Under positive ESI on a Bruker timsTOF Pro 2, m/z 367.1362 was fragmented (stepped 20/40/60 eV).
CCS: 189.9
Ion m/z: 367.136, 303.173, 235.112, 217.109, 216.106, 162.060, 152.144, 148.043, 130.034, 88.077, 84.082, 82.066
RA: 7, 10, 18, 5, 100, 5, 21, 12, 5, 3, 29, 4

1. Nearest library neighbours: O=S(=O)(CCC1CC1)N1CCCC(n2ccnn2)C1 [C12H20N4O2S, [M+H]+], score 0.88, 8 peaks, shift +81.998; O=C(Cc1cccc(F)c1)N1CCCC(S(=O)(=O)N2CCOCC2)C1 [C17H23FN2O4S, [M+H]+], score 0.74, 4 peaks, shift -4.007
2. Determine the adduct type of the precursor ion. [M+H]+
3. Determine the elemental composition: C14H26N2O5S2
4. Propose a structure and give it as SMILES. O=S(=O)(CCC1CC1)N1CCCC(S(=O)(=O)N2CCOCC2)C1
5. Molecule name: 4-{[1-(2-cyclopropylethanesulfonyl)piperidin-3-yl]sulfonyl}morpholine
